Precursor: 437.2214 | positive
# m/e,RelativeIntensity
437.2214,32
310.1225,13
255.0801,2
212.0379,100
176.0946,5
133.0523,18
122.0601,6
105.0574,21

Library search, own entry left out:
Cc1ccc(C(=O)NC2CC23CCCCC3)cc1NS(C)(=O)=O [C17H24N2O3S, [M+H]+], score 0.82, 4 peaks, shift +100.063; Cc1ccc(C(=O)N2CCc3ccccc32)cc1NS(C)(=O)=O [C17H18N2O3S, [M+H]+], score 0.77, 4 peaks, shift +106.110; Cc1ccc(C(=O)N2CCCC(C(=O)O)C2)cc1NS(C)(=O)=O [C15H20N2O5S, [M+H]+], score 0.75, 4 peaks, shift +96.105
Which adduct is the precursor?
[M+H]+
Which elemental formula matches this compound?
C21H32N4O4S
Peak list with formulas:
212.0379 C9H10NO3S+, 133.0523 C8H7NO+, 105.0574 C7H7N+
RDBE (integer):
8
Which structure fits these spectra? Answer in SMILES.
Cc1ccc(C(=O)N2CCN(CC(=O)N3CCCCCC3)CC2)cc1NS(C)(=O)=O
Instrument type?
Orbitrap ID-X
Collision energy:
stepped or merged NCE 15/20/45/60
